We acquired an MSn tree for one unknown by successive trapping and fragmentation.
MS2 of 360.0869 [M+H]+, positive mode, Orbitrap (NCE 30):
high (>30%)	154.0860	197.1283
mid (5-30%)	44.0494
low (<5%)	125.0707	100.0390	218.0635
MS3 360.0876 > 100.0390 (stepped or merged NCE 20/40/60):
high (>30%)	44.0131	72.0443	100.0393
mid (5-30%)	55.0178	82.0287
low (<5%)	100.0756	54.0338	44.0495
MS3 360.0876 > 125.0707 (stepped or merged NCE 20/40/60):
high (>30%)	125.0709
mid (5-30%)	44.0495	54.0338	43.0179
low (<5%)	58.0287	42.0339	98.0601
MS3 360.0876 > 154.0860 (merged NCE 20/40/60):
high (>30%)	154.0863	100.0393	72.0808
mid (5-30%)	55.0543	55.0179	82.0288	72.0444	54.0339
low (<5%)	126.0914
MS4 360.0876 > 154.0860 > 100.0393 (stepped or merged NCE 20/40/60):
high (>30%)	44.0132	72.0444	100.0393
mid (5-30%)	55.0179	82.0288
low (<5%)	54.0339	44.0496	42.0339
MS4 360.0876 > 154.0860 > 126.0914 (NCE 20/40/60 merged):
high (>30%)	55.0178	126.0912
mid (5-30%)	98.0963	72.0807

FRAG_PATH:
C15H20Cl2N3O3+ -(C11H14Cl2N2O)-> C4H6NO2+
C15H20Cl2N3O3+ -(C9H11Cl2NO2)-> C6H9N2O+
C15H20Cl2N3O3+ -(C7H8Cl2N2O)-> C8H12NO2+ -(C4H6)-> C4H6NO2+
C15H20Cl2N3O3+ -(C7H8Cl2N2O)-> C8H12NO2+ -(CO)-> C7H12NO+
Elemental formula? C15H19Cl2N3O3. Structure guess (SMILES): O=C(NC(C)(C)COc1ncc(Cl)cc1Cl)C1CC(=O)N(C)C1.
